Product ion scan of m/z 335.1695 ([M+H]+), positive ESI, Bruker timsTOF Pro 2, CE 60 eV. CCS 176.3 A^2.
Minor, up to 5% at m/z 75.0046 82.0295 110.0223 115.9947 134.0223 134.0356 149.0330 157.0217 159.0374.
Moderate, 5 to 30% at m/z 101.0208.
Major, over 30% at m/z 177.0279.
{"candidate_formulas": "C14H21F3N4O2 (+1.7 ppm), C16H27FO4S (+2.4 ppm), C11H23ClN8O2 (-3.1 ppm), C11H22N6O6 (+6.4 ppm), C13H23FN4O5 (-9.1 ppm); 38 CHNOPSFCl formulas within 10 ppm", "formula": "C14H21F3N4O2", "precursor_ion": "C14H22F3N4O2+", "smiles": "Cn1cc(C(=O)N2CCN(CC(C)(C)O)CC2)c(C(F)(F)F)n1", "name": "2-methyl-1-{4-[1-methyl-3-(trifluoromethyl)-1H-pyrazole-4-carbonyl]piperazin-1-yl}propan-2-ol"}
